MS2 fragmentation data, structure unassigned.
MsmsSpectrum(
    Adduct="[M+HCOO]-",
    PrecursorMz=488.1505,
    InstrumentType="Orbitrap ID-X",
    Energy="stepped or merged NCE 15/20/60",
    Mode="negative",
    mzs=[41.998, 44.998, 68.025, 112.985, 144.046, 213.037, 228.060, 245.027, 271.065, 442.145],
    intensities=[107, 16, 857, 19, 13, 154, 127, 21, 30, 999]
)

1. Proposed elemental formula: C23H21N7OS
2. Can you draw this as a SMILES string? Cc1nn(C)c2nc(-c3cccs3)cc(C(=O)NCc3ccccc3Cn3cncn3)c12
